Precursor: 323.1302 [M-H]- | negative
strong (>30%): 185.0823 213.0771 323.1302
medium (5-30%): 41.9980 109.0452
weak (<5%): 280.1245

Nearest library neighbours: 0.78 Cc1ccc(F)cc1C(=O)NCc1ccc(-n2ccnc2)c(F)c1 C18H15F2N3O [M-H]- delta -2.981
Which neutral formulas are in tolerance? C8H15F3N10O (-2.4 ppm), C18H17FN4O (-3.6 ppm), C8H21ClN10S (+4.6 ppm); 23 CHNOPSFCl formulas within 5 ppm
Elemental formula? C18H17FN4O
Major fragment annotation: 213.0771 C11H9N4O-; 185.0823 C10H9N4-; 109.0452 C7H6F-
Putative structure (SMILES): Cn1nccc1-c1cncc(CNC(=O)Cc2ccc(F)cc2)c1
Instrument: Orbitrap ID-X
CE: NCE 20%
